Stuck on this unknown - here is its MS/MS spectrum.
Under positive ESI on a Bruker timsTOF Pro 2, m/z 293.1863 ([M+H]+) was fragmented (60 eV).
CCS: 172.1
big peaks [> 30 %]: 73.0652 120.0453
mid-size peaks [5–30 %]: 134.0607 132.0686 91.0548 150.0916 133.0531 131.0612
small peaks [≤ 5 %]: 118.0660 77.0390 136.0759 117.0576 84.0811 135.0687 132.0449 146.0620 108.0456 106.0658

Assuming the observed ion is [M+H]+, M is 293.1863 - 1.0073 = 292.1790 Da.
The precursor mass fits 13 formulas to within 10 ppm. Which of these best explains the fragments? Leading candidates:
C16H24N2O3 +1.1 ppm, 100%
C13H25FN2O4 -2.8 ppm, 49%
C11H25ClN6O +4.1 ppm, 52%
C10H25N6O2P +4.7 ppm, 62%
C9H21FN8O2 +6.4 ppm, 58%
Note: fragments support C16H24N2O3 best. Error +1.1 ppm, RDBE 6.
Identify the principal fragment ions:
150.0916 C9H12NO+, loss of C7H13NO2
134.0607 C8H8NO+, loss of C8H17NO2
133.0531 C8H7NO+, loss of C8H18NO2
132.0686 C8H8N2+, loss of C8H17O3
120.0453 C7H6NO+, loss of C9H19NO2
91.0548 C7H7+, loss of C9H18N2O3
73.0652 C4H9O+, loss of C12H16N2O2
Explained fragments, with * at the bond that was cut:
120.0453 *N(*)c1ccccc1OC
73.0652 *C(C)(C)OC
It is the C16H24N2O3 compound drawn as COc1ccccc1N1CCN(C(=O)C(C)(C)OC)CC1.
